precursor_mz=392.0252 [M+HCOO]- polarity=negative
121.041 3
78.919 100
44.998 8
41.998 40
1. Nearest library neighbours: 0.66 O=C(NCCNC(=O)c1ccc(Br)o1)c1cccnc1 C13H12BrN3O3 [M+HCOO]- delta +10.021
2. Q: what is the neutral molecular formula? C15H14BrN3O2
3. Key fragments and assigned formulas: 121.041 C6H5N2O-; 78.919 Br-; 41.998 CNO-
4. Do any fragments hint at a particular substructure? 78.919 = bromide, 41.998 = cyanate
5. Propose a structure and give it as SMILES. c1(C(=O)NCCNC(=O)c2ccncc2)ccccc1Br
6. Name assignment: N-{2-[(2-bromobenzoyl)amino]ethyl}isonicotinamide
7. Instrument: Orbitrap ID-X
8. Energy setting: NCE 60%
